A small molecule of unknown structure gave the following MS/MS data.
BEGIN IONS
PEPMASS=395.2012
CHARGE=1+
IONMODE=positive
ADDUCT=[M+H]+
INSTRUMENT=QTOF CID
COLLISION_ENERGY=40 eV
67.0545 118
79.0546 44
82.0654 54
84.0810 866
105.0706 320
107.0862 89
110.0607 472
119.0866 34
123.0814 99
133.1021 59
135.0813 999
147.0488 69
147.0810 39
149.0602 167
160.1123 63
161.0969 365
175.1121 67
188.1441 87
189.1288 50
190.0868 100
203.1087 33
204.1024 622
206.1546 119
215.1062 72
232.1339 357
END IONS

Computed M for [M+H]+: 395.2012 - 1.0073 = 394.1939
Mass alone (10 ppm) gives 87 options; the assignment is C20H30N2O4S, error +3.3 ppm, RDBE 7.
Explaining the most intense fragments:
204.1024 C12H14NO2+, loss of C8H17NO2S
161.0969 C11H13O+, loss of C9H18N2O3S
135.0813 C9H11O+, loss of C11H20N2O3S
110.0607 C6H8NO+, loss of C14H23NO3S
84.0810 C5H10N+, loss of C15H21NO4S; tetrahydropyridinium (piperidine type)
Fragmentation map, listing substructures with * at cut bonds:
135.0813 *C(*)Oc1ccc(C)c(C)c1
Pretty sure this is 4-(3,4-dimethylphenoxy)-N-{[1-(methanesulfonylmethyl)cyclopropyl]methyl}piperidine-1-carboxamide, C20H30N2O4S, SMILES Cc1ccc(OC2CCN(C(=O)NCC3(CS(C)(=O)=O)CC3)CC2)cc1C.
